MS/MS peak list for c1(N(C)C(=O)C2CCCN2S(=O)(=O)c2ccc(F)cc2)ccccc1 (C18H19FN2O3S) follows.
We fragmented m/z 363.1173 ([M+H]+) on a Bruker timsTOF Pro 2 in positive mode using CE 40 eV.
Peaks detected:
**≤ 5 %** 230.0468
**5–30 %** 123.0357 160.9883 228.0496 [C10H11FNO2S+]
**> 30 %** 95.0293 [C6H4F+] 158.9917 [C6H4FO2S+]
CCS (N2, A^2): 176.3
